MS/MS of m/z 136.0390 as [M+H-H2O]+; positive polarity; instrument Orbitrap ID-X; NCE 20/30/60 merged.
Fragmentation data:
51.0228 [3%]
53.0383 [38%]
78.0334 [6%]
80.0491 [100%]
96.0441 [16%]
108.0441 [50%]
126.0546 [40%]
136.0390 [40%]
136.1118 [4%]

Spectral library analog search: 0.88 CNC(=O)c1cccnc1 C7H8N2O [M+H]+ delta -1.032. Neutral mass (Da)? 153.0426. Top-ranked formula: C7H7NO3. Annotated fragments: 108.0441 C6H6NO+; 96.0441 C5H6NO+; 80.0491 C5H6N+; 78.0334 C5H4N+. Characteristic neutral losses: CO (carbon monoxide) to 108.0441. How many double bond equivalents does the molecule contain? 5. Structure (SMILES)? C(C(=O)O)n1ccccc1=O.
